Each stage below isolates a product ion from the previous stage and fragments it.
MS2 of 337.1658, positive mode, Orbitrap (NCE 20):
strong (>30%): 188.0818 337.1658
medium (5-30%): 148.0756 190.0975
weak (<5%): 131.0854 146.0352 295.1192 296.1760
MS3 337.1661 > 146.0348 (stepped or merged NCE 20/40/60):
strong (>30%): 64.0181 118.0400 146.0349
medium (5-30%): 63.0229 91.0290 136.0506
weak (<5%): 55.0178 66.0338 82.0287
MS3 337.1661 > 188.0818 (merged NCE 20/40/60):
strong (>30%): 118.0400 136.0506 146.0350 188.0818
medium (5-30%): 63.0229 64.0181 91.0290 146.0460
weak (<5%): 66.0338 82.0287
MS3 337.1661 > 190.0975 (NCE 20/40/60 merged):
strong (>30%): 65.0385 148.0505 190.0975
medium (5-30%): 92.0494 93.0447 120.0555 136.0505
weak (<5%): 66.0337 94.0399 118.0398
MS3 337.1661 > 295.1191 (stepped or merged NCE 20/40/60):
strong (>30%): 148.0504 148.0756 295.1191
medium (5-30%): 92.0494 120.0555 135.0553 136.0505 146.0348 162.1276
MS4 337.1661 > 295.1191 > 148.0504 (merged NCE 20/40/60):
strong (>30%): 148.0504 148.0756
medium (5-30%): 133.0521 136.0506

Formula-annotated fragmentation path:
C19H21N4O2+ -(C12H17NO)-> C7H4N3O+
C19H21N4O2+ -(C9H11NO)-> C10H10N3O+
C19H21N4O2+ -(C9H9NO)-> C10H12N3O+
C19H21N4O2+ -(C3H6)-> C16H15N4O2+ -(C9H9NO)-> C7H6N3O+
What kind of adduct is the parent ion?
[M+H]+
Formula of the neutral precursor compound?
C19H20N4O2
Predicted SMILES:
CC(C)n1ncc2cc(C(=O)N3CCc4ccc(O)cc4C3)cnc21
